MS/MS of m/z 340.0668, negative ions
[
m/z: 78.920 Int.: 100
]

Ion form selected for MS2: [M-H]-. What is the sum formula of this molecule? C14H20BrN3O2. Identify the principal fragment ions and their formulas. 78.920 Br-. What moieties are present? alcohol; urea; pyridine; aryl bromide. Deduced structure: Cc1ncc(NC(=O)NC2CCCCC2O)c(C)c1Br. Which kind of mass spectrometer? Bruker timsTOF Pro 2. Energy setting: 60 eV. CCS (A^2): 175.2.
